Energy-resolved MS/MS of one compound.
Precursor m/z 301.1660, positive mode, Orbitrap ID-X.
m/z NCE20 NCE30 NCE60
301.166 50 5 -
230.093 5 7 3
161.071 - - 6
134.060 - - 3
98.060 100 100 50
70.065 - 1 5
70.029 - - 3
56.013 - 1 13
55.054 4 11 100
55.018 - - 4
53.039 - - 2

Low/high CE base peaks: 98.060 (C5H8NO+) / 55.054 (C4H7+).
1. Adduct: [M+H]+
2. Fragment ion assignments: 98.060 C5H8NO+, 56.013 C2H2NO+, 55.054 C4H7+
3. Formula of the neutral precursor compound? C16H20N4O2
4. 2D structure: O=C(N1CCCC1)N1CCN(c2nc3ccccc3o2)CC1
